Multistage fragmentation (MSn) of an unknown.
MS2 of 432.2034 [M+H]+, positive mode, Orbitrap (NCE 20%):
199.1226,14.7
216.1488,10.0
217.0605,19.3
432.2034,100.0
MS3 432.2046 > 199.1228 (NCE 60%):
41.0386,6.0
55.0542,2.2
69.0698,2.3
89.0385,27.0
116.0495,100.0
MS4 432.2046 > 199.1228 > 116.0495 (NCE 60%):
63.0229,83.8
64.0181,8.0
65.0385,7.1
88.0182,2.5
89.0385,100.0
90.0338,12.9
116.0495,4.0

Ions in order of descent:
C24H26N5O3+ -(C11H11N3O3)-> C13H15N2+ -(C5H9N)-> C8H6N+
Formula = C24H25N5O3
Smiles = N#Cc1ccc(CN2CCC(NC(=O)CC3NC(=O)c4ccccc4NC3=O)CC2)cc1
